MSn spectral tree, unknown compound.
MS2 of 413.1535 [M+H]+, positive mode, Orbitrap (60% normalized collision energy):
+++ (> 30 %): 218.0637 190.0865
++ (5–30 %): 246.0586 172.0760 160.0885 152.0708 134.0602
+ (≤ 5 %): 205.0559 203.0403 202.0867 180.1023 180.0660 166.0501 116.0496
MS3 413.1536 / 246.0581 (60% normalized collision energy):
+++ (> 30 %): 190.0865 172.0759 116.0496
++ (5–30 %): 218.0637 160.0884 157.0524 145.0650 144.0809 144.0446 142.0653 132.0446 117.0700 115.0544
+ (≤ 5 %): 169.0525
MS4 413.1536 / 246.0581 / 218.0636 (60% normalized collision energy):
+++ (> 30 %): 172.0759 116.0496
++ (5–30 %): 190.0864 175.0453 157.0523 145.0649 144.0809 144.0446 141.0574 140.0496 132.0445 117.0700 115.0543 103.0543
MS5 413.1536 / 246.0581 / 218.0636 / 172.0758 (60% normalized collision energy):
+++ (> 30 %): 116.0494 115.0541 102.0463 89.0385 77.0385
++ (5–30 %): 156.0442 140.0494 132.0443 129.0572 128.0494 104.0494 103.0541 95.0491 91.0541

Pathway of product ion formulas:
C22H25N2O4S+, minus C9H13NO2 gives C13H12NO2S+, minus CO gives C12H12NOS+, minus CH2S gives C11H10NO+
Formula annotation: C22H24N2O4S. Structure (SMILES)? CCOC(=O)c1c(C)[nH]c(C(=O)CSc2cc(C)c3ccc(OC)cc3n2)c1C.
